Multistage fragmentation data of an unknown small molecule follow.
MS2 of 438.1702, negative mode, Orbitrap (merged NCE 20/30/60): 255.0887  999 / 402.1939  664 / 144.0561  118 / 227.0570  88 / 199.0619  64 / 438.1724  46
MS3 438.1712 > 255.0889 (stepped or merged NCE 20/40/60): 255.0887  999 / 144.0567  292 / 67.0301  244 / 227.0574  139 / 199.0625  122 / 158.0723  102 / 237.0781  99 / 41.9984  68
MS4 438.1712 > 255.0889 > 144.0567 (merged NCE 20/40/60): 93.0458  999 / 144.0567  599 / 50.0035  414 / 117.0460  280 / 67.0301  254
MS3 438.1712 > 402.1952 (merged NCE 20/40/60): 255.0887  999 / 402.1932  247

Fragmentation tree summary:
C23H25ClN5O2- -(C10H14ClN)-> C13H11N4O2- -(C5H5NO2)-> C8H6N3-
C23H25ClN5O2- -(ClH)-> C23H24N5O2-
What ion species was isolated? [M+Cl]-
Anyone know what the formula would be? C23H25N5O2
Write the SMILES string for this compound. Cc1cc(C)c(N2CC(C(=O)NCc3ccnc(-n4ccnc4)c3)CC2=O)c(C)c1
